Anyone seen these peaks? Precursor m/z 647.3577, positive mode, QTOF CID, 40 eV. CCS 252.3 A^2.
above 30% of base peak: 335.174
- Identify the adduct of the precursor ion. [2M+Na]+
- Best-fit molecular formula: C19H24N2O2
- What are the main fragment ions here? 335.174 C19H24N2NaO2+
